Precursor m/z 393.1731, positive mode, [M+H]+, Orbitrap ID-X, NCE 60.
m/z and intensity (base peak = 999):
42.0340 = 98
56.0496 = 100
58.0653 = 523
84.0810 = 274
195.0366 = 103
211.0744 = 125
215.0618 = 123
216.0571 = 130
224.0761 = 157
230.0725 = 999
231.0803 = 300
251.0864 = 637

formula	C19H22F2N4O3
smiles	C1CC1n1cc(C(=O)O)c(=O)c2c(N)c(F)c(N3CC(C)NC(C)C3)c(F)c21
name	sparfloxacin
